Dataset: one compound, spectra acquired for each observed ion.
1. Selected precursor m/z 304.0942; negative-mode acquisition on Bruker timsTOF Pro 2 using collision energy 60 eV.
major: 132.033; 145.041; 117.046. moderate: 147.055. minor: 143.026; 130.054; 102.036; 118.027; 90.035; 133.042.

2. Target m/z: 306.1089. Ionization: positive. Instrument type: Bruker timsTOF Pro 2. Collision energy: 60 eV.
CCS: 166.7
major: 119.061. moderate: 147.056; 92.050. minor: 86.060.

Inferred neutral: 305.1015 from 304.0942 as [M-H]-; 305.1016 from 306.1089 as [M+H]+
Q: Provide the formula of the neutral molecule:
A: C14H15N3O5
Q: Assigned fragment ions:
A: from the [M-H]- precursor, 147.055 C8H7N2O-, 145.041 C8H5N2O-, 132.033 C7H4N2O-, 117.046 C7H5N2-
Q: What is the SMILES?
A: O=C(O)C1COCCN1C(=O)Cn1c(=O)[nH]c2ccccc21
